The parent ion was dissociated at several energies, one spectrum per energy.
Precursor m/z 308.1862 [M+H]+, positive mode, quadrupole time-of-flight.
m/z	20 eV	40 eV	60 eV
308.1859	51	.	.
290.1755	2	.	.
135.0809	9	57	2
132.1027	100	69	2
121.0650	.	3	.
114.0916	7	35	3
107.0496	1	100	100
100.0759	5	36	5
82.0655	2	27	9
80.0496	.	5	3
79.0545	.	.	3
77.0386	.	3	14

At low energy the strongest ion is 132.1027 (C6H14NO2+), but at high energy 107.0496 (C7H7O+) outgrows it.
What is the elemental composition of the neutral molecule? C17H25NO4. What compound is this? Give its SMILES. CCOc1ccc(CCC(=O)N2CC(OC)CC2CO)cc1.
